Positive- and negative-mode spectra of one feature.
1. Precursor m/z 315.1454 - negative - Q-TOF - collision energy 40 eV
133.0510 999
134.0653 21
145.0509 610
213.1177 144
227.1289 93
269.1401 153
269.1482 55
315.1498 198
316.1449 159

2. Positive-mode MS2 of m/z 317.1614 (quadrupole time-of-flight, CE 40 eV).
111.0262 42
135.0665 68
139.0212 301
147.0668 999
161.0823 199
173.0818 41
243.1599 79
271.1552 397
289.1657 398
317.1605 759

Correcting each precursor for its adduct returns 316.1527 from 315.1454 as [M-H]-, 316.1541 from 317.1614 as [M+H]+.
FORMULA	C16H20N4O3
FRAGMENTS	from the [M+H]+ precursor, 289.1657 C15H21N4O2+; 271.1552 C15H19N4O+; 243.1599 C14H19N4+; 161.0823 C8H9N4+; 147.0668 C7H7N4+
SMILES	O=C(O)C1CCC(C2CCN(c3ncnc4[nH]ccc34)CC2)O1
